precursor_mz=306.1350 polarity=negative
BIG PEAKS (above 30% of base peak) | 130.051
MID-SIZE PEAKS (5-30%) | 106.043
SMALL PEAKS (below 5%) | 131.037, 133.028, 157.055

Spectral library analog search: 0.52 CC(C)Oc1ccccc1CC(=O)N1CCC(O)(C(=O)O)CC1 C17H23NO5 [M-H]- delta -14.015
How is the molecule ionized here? [M-H]-
Formula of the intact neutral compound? C16H21NO5
Determine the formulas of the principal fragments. 130.051 C5H8NO3-; 106.043 C7H6O-
Give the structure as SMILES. CC(C)Oc1ccccc1CC(=O)N1CCOC(C(=O)O)C1
Which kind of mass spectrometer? Bruker timsTOF Pro 2
Which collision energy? 60 eV
Collision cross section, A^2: 172.0
